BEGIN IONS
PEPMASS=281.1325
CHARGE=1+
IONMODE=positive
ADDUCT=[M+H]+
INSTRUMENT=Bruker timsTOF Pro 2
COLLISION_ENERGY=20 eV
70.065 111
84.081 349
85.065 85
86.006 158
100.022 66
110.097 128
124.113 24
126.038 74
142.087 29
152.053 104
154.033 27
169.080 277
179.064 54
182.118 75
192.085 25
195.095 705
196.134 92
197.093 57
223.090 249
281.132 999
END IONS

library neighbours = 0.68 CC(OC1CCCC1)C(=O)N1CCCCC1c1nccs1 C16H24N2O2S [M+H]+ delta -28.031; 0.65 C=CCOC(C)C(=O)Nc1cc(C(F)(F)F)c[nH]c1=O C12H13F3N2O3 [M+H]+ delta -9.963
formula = C14H20N2O2S
precursor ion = C14H21N2O2S+
diagnostic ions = 84.081 = tetrahydropyridinium (piperidine type)
name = 2-(prop-2-en-1-yloxy)-1-[2-(1,3-thiazol-2-yl)piperidin-1-yl]propan-1-one
smiles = C=CCOC(C)C(=O)N1CCCCC1c1nccs1
